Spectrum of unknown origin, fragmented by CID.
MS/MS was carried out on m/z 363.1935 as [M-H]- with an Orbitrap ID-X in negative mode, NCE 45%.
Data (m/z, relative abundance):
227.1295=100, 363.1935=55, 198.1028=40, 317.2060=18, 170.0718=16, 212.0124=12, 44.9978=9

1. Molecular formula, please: C20H24N6O
2. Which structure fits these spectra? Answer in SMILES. CC(C)(C(=O)N1CCC(c2nc(-c3ccccc3)n[nH]2)CC1)c1cnc[nH]1
